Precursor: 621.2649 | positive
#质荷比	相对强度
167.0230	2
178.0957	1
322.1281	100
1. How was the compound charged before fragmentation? [2M+Na]+
2. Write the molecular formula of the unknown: C15H17N5O2
3. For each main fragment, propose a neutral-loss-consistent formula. 322.1281 C15H17N5NaO2+
4. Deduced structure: CCCn1c(C)nnc1COC(=O)c1cccc2cn[nH]c12
5. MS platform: Bruker timsTOF Pro 2
6. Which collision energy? 40 eV
7. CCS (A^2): 232.2
